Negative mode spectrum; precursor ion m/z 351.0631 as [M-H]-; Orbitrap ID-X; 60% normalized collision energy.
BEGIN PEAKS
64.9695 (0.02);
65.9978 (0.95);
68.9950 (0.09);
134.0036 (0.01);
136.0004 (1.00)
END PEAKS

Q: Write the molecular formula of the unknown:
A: C13H15F3N2O4S
Q: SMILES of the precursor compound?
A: CC(C)CCNS(=O)(=O)c1ccc(-c2cc(C(F)(F)F)on2)o1
Q: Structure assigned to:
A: N-(3-METHYLBUTYL)-5-[5-(TRIFLUOROMETHYL)-1,2-OXAZOL-3-YL]FURAN-2-SULFONAMIDE
